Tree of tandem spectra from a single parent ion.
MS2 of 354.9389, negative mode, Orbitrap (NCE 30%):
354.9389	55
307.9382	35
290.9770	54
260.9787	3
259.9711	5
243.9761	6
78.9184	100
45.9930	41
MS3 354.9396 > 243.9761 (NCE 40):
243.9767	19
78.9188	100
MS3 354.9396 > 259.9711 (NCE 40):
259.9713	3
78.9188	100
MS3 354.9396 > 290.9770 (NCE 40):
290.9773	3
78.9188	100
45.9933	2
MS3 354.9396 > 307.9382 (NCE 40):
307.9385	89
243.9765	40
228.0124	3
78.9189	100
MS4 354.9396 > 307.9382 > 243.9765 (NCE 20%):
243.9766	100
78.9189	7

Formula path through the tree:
C12H8BrN2O4S- -(HNO2)-> C12H7BrNO2S-
1. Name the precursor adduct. [M-H]-
2. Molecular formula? C12H9BrN2O4S
3. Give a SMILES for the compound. O=[N+]([O-])c1ccccc1S(=O)(=O)Nc1ccc(Br)cc1
